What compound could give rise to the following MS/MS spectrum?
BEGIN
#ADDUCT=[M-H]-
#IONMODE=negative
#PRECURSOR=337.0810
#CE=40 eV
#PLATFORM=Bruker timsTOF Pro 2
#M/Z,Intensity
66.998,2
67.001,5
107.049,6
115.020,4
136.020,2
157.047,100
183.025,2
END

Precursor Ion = C16H12F3N2O3-
Formula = C16H13F3N2O3
Groups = amide, benzene ring, aryl fluoride
Smiles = NC(=O)c1cc(NC(=O)Cc2cccc(OC(F)F)c2)ccc1F
